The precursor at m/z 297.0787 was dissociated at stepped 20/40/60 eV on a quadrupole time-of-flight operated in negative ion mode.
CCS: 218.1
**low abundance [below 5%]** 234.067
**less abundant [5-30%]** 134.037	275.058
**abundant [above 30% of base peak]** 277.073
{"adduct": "[M-H]-", "formula": "C15H11FN4O2", "smiles": "O=C(c1ccnc2[nH]c(O)nc12)N1CCc2cccc(F)c21"}
